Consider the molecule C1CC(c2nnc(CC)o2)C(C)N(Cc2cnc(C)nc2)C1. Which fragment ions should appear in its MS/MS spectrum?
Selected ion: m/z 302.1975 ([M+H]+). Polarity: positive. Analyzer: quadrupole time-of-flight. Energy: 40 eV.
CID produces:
95.062 9
107.060 100
122.084 9
136.088 30
167.119 39
174.101 7
179.116 10
Ion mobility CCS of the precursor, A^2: 195.6
